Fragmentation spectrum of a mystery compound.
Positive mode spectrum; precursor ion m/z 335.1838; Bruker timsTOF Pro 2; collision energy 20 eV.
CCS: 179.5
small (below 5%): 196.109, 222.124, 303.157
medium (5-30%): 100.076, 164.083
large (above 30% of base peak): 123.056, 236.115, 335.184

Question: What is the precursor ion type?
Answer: [M+H]+
Question: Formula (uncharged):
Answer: C15H22N6O3
Question: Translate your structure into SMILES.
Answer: n1c(C)c(C(=O)N2CC(OC)CC2c2n[nH]c(=O)n2CC)cn1C
